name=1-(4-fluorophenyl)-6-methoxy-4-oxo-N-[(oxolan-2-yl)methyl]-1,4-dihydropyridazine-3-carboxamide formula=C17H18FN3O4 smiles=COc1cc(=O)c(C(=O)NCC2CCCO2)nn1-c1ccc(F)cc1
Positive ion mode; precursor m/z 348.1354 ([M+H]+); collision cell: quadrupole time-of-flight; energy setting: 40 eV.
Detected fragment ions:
large [> 30 %]	95.0295, 123.0359
medium [5–30 %]	93.0575, 110.0402, 111.0485, 247.0519
small [≤ 5 %]	74.0151, 75.0231, 85.0648, 85.0763, 110.0238, 264.0785
Collision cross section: 183.4
